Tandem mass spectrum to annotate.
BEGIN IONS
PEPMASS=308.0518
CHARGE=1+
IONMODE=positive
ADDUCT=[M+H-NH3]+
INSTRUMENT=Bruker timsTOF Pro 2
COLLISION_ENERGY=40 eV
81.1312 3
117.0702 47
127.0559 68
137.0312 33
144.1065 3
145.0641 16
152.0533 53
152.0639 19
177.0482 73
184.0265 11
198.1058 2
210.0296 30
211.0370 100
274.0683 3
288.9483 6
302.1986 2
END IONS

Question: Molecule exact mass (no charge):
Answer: 324.0715
Question: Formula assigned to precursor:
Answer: C13H14N3O2S2+
Question: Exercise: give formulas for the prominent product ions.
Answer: 211.0370 C9H11N2S2+
Question: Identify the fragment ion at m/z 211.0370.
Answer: C9H11N2S2+
Question: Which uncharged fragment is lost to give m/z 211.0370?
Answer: C4H3NO2
Question: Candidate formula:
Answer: C13H16N4O2S2
Question: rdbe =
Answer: 8
Question: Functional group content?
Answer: amide; urea; thioether; thiophene; pyrimidine
Question: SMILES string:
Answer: C(N)(=O)NC(=O)CCSc1nc(C)nc2sc(C)c(C)c12
